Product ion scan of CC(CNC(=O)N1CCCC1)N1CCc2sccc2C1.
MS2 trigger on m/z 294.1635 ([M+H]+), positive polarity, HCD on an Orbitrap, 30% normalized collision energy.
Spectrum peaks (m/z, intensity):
Intense [> 30 %] at m/z 155.1175 [C8H15N2O+] 223.0899 [C11H15N2OS+].
Moderate [5–30 %] at m/z 72.0805 [C4H10N+] 98.0598 [C5H8NO+] 113.0706 [C5H9N2O+].
Faint [≤ 5 %] at m/z 184.1443 [C9H18N3O+] 294.1637 [C15H24N3OS+].
